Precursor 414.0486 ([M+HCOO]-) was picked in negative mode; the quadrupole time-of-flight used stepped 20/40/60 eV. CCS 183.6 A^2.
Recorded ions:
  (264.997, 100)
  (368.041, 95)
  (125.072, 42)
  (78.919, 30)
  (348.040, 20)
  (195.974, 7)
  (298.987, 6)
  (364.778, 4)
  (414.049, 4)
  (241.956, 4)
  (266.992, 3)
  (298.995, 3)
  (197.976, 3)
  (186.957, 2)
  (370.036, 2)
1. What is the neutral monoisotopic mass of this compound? 369.0488
2. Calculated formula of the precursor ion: C16H18BrFN3O4-
3. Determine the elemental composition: C15H17BrFN3O2
4. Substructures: lactam, urea, benzene ring, aryl fluoride, aryl bromide
5. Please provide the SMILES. Fc1ccc(Br)cc1CCNC(=O)N1CC(=O)N(C2CC2)C1
